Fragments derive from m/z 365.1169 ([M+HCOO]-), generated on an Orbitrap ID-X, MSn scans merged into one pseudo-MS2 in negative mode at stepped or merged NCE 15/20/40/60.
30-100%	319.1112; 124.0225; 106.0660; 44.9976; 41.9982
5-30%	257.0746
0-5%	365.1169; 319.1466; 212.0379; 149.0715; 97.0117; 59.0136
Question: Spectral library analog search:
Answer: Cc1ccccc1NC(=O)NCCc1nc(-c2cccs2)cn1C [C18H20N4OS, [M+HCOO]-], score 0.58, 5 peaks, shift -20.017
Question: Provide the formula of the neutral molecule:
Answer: C16H20N2O3S
Question: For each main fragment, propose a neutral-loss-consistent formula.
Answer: 319.1112 C16H19N2O3S-, 257.0746 C14H13N2OS-, 124.0225 C6H6NS-, 106.0660 C7H8N-, 41.9982 CNO-
Question: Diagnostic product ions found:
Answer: 41.9982 = cyanate
Question: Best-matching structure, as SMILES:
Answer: Cc1ccccc1NC(=O)NCC(OCCO)c1cccs1
